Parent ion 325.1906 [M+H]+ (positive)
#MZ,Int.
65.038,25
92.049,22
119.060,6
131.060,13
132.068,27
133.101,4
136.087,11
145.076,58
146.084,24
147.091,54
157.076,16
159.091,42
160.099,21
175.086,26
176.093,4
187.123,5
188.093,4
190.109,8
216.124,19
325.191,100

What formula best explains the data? C20H24N2O2. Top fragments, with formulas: 159.091 C10H11N2+; 147.091 C9H11N2+; 145.076 C9H9N2+. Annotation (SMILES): C(O)(COc1ccc(C)c(C)c1)Cn1c(CC)nc2ccccc21. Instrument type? Orbitrap ID-X, MSn scans merged into one pseudo-MS2. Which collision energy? NCE 20/40/45/60 merged.
